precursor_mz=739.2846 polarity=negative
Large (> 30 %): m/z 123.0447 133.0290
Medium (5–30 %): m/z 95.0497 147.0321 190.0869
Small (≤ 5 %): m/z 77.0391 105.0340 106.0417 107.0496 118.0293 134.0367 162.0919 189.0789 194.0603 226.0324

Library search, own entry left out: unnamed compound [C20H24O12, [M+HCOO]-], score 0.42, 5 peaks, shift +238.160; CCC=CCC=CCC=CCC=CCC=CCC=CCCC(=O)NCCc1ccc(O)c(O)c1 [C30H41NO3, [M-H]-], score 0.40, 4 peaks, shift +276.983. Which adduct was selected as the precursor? [M-H]-. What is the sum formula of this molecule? C37H48N4O8S2. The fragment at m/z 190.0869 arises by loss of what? C26H35N3O6S2. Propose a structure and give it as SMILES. CCCCC1(CCCC)CN(c2ccccc2)c2cc(SC)c(OCC(=O)NC(C(=O)NC(CC)C(=O)O)c3ccc(O)cc3)cc2S(=O)(=O)N1. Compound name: Odevixibat. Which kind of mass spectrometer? Orbitrap ID-X. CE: NCE 60.
